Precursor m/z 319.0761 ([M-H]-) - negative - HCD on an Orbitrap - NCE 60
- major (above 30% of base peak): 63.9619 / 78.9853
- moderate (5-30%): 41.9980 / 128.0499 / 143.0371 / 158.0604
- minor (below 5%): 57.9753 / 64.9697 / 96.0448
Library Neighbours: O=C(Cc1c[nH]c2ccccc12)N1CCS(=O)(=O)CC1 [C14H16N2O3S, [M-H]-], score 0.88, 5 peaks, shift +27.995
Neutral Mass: 320.0831
Formula: C15H16N2O4S
Fragments: 158.0604 C10H8NO-, 96.0448 C5H6NO-, 78.9853 CH3O2S-, 64.9697 HO2S-, 63.9619 O2S-, 57.9753 CNS-, 41.9980 CNO-
Smiles: COc1ccc2nccc(C(=O)NC3CCS(=O)(=O)C3)c2c1
